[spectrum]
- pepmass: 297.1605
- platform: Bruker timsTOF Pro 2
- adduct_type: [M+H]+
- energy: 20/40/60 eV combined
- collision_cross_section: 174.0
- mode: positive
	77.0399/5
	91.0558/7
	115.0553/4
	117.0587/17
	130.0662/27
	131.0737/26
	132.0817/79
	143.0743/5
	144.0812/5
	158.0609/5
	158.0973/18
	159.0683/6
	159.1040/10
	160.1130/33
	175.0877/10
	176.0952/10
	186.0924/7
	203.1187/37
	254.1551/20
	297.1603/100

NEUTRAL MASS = 296.1525
PRECURSOR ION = C18H21N2O2+
FRAGMENTS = 203.1187 C12H15N2O+, 160.1130 C11H14N+, 132.0817 C9H10N+, 131.0737 C9H9N+, 130.0662 C9H8N+
FORMULA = C18H20N2O2
RDBE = 10
GROUPS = amide; aniline nitrogen; benzene ring
SMILES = NC(=O)c1cccc2c1CCCN2CCOc1ccccc1
NAME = 1-(2-phenoxyethyl)-1,2,3,4-tetrahydroquinoline-5-carboxamide
